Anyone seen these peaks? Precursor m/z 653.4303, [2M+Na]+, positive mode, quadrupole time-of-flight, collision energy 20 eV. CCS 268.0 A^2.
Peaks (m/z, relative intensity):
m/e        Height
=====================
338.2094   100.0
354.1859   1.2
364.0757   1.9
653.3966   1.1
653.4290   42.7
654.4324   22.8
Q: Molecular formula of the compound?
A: C20H29NO2
